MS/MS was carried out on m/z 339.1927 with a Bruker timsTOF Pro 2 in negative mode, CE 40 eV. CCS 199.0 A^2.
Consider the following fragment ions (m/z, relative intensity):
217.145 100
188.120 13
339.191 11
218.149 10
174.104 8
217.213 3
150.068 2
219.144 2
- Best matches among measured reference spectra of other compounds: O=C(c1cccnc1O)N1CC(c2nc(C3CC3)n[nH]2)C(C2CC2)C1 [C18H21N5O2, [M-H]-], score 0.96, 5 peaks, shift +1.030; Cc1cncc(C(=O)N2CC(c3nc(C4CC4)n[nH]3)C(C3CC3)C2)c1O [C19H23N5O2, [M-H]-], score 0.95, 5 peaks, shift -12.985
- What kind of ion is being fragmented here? [M-H]-
- Which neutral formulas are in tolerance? C18H24N6O (-3.5 ppm), C16H33ClO5 (-4.9 ppm), C17H31ClF2O2 (+5.6 ppm), C15H25FN6O2 (-6.8 ppm), C14H32N2O5S (-9.5 ppm); 34 CHNOPSFCl formulas within 10 ppm
- State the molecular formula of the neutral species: C18H24N6O
- Assigned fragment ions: 217.145 C12H17N4-; 188.120 C11H14N3-; 174.104 C10H12N3-
- Resolved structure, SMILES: Cc1[nH]nc(C(=O)N2CC(c3nc(C4CC4)n[nH]3)C(C3CC3)C2)c1C
